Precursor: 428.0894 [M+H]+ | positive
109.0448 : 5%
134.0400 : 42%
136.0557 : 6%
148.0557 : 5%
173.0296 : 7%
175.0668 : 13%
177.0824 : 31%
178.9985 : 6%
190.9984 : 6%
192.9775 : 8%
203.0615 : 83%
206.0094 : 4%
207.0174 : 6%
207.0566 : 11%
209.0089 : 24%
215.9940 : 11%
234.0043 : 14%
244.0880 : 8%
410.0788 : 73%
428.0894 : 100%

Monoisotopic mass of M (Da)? 427.0824
Elemental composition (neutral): C21H18FN3O2S2
Assigned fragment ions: 410.0788 C21H17FN3OS2+, 244.0880 C13H11FN3O+, 234.0043 C11H8NOS2+, 215.9940 C11H6NS2+, 209.0089 C10H9OS2+, 203.0615 C11H8FN2O+, 177.0824 C10H10FN2+, 175.0668 C10H8FN2+
Best-matching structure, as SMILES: Cn1nc(-c2ccc(F)cc2)cc1C(=O)NCC(O)c1ccc(-c2cccs2)s1
Which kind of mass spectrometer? Orbitrap ID-X
CE: stepped or merged NCE 20/30/60
